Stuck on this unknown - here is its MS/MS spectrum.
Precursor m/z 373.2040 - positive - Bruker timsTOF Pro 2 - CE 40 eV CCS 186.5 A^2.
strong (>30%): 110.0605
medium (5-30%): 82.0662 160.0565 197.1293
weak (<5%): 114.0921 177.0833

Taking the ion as [M+H]+, the neutral mass is 373.2040 - 1.0073 = 372.1967 Da.
Mass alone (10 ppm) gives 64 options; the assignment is C20H25FN4O2, error +1.5 ppm, RDBE 10.
Breaking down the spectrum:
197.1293 C10H17N2O2+, loss of C10H9FN2
160.0565 C10H7FN+, loss of C10H19N3O2
114.0921 C6H12NO+, loss of C14H14FN3O
110.0605 C6H8NO+, loss of C14H18FN3O
82.0662 C5H8N+, loss of C15H18FN3O2
Substructure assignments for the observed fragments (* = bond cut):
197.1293 *C1CC(=O)N(CCN2CCOCC2)C1
160.0565 *Cc1cc(F)cc2cccnc12
114.0921 *CCN1CCOCC1
110.0605 *CCN1CC(*)CC1=O
Hence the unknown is O=C1CC(NCc2cc(F)cc3cccnc23)CN1CCN1CCOCC1, corresponding to C20H25FN4O2.
